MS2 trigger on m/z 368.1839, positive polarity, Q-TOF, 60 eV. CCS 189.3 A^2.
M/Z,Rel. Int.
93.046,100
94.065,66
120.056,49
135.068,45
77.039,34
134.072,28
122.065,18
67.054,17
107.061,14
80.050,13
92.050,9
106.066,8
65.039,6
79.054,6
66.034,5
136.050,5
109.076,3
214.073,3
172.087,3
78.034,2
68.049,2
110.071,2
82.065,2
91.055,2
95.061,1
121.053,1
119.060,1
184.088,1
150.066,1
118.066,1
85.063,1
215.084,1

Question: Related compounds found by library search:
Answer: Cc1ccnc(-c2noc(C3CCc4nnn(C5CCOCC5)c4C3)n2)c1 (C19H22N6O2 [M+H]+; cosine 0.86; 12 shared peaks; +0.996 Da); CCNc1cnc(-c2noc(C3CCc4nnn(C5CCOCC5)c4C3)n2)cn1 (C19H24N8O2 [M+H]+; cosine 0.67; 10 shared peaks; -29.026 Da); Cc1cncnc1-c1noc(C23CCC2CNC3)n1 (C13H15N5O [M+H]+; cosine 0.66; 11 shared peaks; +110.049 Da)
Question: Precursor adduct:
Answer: [M+H]+
Question: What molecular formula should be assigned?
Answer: C18H21N7O2
Question: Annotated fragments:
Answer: 135.068 C6H7N4+; 120.056 C6H6N3+; 93.046 C5H5N2+
Question: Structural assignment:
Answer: Cc1ccnc(-c2noc(C3CCc4nnn(C5CCOCC5)c4C3)n2)n1
